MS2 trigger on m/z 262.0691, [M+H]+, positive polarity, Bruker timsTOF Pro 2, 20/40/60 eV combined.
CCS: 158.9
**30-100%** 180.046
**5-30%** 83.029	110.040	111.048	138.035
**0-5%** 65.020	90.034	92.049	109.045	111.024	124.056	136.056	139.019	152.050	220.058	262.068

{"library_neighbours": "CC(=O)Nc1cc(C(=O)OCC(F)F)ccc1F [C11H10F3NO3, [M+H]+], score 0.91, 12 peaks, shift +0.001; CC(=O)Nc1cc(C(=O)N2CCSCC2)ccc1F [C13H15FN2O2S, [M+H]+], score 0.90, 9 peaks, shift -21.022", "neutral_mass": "261.0613", "formula": "C11H10F3NO3", "precursor_ion": "C11H11F3NO3+", "fragments": "180.046 C9H7FNO2+, 111.048 C6H6FN+, 110.040 C6H5FN+", "groups": "ester, amide, benzene ring, aryl fluoride", "smiles": "CC(=O)Nc1ccc(F)c(C(=O)OCC(F)F)c1"}
